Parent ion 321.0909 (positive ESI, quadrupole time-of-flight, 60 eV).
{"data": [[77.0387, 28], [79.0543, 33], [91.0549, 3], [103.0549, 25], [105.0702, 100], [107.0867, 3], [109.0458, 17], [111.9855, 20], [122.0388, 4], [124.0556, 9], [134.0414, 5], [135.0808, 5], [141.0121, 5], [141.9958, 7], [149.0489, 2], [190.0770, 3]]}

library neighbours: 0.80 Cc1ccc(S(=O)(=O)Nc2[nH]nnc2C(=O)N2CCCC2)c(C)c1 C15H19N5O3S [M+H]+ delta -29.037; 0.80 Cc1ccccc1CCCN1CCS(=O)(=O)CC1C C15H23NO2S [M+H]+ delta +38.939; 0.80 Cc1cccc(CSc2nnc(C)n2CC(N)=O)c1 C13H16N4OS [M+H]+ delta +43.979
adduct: [M+H]+
candidate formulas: C15H22ClFS2 (+0.2 ppm), C15H16N2O4S (+1.7 ppm), C14H21ClO4S (-4.0 ppm), C8H16F3N4O4P (-7.8 ppm); 78 CHNOPSFCl formulas within 10 ppm
formula: C15H16N2O4S
smiles: COc1ccc(C)cc1CC(=O)NCc1nc(C(=O)O)cs1
name: 2-{[2-(2-methoxy-5-methylphenyl)acetamido]methyl}-1,3-thiazole-4-carboxylic acid
